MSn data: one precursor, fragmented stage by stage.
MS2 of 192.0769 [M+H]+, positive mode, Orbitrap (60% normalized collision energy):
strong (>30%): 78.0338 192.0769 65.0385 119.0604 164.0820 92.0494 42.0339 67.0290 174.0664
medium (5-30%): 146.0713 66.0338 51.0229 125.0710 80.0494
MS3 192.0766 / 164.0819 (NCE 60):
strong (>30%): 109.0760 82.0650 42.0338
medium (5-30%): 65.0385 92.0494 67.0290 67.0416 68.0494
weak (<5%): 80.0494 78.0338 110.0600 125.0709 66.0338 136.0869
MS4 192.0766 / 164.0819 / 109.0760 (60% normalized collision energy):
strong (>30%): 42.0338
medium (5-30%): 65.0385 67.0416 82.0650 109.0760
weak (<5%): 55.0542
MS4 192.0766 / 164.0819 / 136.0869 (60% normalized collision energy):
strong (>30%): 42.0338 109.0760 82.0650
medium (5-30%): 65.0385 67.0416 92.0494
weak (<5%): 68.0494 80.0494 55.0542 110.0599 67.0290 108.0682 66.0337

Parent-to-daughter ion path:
C9H10N3O2+, minus CO gives C8H10N3O+, minus C2HNO gives C6H9N2+
C9H10N3O2+, minus CO gives C8H10N3O+, minus CO gives C7H10N3+
{"formula": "C9H9N3O2", "smiles": "Cc1cc(C)n2ncc(C(=O)O)c2n1"}
